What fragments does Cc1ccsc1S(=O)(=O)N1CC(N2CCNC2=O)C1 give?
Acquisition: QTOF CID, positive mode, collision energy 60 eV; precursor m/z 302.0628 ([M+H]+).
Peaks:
abundant, above 30% of base peak:
70.029 [C3H4NO+] 85.011 [C4H5S+] 97.011 [C5H5S+] 99.056 [C4H7N2O+] 113.006 160.973 [C5H5O2S2+]
less abundant, 5-30%:
70.066 [C4H8N+] 71.060 [C3H7N2+] 80.049 [C5H6N+] 85.076 [C4H9N2+] 87.055 [C3H7N2O+] 113.071 [C5H9N2O+]
